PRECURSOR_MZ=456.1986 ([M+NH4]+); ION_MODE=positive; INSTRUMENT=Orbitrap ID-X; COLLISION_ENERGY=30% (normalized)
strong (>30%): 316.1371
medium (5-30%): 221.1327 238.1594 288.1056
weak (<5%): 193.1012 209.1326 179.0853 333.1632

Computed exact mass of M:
438.1647
PRECURSOR_FORMULA:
C21H34N3O4S2+
Exercise: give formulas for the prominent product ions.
316.1371 C18H22NO2S+, 238.1594 C17H20N+, 221.1327 C17H17+
Fragment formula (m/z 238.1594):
C17H20N+
Determine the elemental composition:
C21H30N2O4S2
SMILES:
CC(CNS(=O)(=O)C(C)C)c1ccc(-c2ccc(CCNS(C)(=O)=O)cc2)cc1
What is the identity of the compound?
Mibampator
